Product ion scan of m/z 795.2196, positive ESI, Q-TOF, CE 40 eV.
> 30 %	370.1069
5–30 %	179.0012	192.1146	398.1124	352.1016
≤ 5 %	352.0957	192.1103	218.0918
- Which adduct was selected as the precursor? [2M+H]+
- Deduce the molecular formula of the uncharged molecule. C18H16ClN7O2
- Putative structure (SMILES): Cc1c(NC(=O)c2ccc(-n3cnnn3)cc2Cl)cccc1N1CCNC1=O
